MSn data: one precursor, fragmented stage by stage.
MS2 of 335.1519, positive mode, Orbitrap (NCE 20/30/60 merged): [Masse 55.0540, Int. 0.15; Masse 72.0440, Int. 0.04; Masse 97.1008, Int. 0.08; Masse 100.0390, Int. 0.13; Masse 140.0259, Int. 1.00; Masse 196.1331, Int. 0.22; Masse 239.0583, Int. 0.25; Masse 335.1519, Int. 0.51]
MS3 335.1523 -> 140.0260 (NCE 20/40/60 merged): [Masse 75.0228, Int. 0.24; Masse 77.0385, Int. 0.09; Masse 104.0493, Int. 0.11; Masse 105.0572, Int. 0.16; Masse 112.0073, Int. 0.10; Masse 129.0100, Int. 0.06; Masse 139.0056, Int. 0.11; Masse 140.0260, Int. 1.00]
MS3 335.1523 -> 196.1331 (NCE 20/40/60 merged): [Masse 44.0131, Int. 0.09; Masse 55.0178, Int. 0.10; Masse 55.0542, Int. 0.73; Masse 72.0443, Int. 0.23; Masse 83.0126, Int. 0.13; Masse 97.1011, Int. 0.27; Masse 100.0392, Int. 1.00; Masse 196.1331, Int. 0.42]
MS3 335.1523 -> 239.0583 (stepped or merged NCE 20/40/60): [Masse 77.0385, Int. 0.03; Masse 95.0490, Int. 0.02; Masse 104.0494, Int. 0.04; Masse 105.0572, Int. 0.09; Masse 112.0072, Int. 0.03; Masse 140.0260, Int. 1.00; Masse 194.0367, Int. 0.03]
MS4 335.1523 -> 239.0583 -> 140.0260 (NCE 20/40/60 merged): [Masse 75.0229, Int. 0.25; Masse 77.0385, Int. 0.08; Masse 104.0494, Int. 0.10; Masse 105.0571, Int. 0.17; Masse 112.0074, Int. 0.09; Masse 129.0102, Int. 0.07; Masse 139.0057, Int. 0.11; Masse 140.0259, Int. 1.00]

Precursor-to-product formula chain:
C18H24ClN2O2+ -(C11H17NO2)-> C7H7ClN+
C18H24ClN2O2+ -(C7H6ClN)-> C11H18NO2+
C18H24ClN2O2+ -(C7H12)-> C11H12ClN2O2+ -(C4H5NO2)-> C7H7ClN+
{"adduct": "[M+H]+", "formula": "C18H23ClN2O2", "smiles": "CC1CCC(NC(=O)C2CC(=O)N(c3ccc(Cl)cc3)C2)CC1"}
